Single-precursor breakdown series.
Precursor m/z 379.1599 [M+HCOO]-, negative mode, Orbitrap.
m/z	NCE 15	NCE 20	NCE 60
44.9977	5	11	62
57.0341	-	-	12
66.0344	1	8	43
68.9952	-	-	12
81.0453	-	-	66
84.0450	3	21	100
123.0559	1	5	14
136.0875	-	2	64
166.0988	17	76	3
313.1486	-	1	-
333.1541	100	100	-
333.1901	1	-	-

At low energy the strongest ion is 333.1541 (C14H20F3N4O2-), but at high energy 84.0450 (C4H6NO-) outgrows it.
{"fragments": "333.1541 C14H20F3N4O2-; 166.0988 C8H12N3O-; 136.0875 C7H10N3-; 123.0559 C6H7N2O-; 84.0450 C4H6NO-; 81.0453 C4H5N2-; 68.9952 CF3-; 66.0344 C4H4N-", "formula": "C14H21F3N4O2", "name": "2-(1-methyl-1H-pyrazol-5-yl)-N-[(2S)-1,1,1-trifluoro-3-methylbutan-2-yl]morpholine-4-carboxamide", "smiles": "N1(C(=O)NC(C(C)C)C(F)(F)F)CCOC(c2ccnn2C)C1"}
